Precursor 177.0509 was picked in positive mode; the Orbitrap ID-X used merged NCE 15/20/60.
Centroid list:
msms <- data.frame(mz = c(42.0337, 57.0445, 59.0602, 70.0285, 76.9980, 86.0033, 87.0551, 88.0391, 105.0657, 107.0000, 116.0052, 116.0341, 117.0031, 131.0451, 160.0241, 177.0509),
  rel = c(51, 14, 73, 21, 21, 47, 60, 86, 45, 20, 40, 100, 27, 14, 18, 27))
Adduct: [M+H]+
Formula: C5H8N2O5
Smiles: NC(CNC(=O)C(=O)O)C(=O)O
Name: Dencichin
